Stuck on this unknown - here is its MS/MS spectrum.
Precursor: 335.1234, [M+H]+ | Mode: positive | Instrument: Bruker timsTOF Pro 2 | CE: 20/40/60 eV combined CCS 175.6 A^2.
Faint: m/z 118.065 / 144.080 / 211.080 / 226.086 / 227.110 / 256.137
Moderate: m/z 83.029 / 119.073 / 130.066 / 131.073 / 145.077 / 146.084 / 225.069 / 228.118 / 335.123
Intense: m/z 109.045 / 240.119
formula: C17H19FN2O2S
smiles: CS(=O)(=O)N1CCc2c(cccc2NCc2cccc(F)c2)C1
